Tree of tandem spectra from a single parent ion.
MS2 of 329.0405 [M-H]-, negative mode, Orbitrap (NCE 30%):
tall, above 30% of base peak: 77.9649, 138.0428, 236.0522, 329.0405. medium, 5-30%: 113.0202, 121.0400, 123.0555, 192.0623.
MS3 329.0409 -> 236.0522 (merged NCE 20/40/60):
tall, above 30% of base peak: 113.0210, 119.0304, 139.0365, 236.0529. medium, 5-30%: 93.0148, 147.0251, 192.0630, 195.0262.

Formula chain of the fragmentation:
C13H11F2N2O4S- -(CH3NO2S)-> C12H8F2NO2-
Formula	C13H12F2N2O4S
Smiles	CC1=NS(=O)(=O)N(C)C=C1C(=O)OCc1cc(F)ccc1F
Name	2,5-DIFLUOROBENZYL 2,5-DIMETHYL-2H-1,2,6-THIADIAZINE-4-CARBOXYLATE 1,1-DIOXIDE
